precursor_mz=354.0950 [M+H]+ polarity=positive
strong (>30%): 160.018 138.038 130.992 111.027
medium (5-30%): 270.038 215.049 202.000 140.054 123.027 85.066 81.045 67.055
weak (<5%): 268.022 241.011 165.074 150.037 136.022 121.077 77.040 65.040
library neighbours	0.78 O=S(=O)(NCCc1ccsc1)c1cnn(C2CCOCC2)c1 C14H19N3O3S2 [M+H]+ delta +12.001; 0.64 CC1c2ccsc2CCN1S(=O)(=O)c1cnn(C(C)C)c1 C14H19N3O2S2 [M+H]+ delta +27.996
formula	C15H19N3O3S2
fragments	215.049 C8H11N2O3S+; 138.038 C7H8NS+; 130.992 C3H3N2O2S+; 111.027 C6H7S+; 85.066 C5H9O+
rdbe	8
smiles	c1(S(=O)(=O)N2CCc3sccc3C2)cnn(C2CCOCC2)c1
instrument	Bruker timsTOF Pro 2
collision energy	40 eV
ccs	175.0
